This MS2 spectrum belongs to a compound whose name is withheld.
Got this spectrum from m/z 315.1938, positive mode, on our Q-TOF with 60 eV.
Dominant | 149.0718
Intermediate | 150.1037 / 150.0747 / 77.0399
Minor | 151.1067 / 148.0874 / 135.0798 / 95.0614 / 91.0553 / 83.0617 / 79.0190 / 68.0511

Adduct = [M+H]+
Formula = C16H22N6O
Smiles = CCc1nc2n(n1)CCCC2NC(=O)c1cc2n(n1)CCCC2
